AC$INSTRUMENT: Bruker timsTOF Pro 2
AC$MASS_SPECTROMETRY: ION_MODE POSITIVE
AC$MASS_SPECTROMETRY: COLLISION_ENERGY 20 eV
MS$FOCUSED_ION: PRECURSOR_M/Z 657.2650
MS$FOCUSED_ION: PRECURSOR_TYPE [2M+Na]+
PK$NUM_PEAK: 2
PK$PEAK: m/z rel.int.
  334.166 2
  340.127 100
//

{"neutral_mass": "317.1376", "formula": "C16H19N3O4", "precursor_ion": "C32H38N6NaO8+", "fragments": "340.127 C16H19N3NaO4+"}
